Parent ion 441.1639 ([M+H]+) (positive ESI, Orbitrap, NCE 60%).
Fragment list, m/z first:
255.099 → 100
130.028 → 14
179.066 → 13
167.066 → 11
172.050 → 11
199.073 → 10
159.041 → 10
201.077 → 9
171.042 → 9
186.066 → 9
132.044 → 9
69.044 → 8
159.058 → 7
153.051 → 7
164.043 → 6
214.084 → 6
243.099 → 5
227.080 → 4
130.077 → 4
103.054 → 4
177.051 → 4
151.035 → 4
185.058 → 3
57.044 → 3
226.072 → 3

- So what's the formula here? C22H19F3N6O
- Which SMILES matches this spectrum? Cn1c(-c2n[nH]c(=O)c3ccccc23)nnc1N1CCC(c2ccc(C(F)(F)F)cc2)C1
